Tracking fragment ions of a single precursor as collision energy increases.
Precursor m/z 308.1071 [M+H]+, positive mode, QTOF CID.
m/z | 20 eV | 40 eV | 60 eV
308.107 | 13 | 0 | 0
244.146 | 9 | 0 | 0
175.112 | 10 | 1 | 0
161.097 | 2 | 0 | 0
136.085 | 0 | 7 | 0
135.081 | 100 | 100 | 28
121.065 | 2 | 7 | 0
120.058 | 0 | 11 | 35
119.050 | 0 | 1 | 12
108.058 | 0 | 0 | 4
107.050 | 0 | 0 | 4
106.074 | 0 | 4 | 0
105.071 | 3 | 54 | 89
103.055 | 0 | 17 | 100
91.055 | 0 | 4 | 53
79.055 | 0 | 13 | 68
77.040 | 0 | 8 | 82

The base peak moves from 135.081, C9H11O+, at the lowest energy to 103.055, C8H7+, at the highest.
Which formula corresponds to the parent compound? C14H17N3O3S
Annotation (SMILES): COc1ccc(CCS(=O)(=O)c2nncn2C2CC2)cc1
